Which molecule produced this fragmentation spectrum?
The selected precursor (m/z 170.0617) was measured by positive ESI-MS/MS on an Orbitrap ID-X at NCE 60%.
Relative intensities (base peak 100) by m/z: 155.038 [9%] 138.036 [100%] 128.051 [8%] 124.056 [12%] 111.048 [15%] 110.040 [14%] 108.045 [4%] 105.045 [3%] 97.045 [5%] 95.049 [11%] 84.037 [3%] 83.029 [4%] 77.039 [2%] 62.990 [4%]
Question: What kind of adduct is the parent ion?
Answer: [M+H]+
Question: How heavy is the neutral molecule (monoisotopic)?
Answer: 169.0539
Question: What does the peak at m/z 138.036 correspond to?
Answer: C7H5FNO+
Question: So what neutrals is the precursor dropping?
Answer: CH2O2 (formic acid (or H2O + CO)) to 124.056
Question: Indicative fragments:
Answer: 77.039 = phenyl
Question: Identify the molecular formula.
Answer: C8H8FNO2
Question: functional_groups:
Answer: carboxylic acid; aniline nitrogen; benzene ring; aryl fluoride
Question: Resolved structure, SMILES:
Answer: CNc1ccc(C(=O)O)cc1F
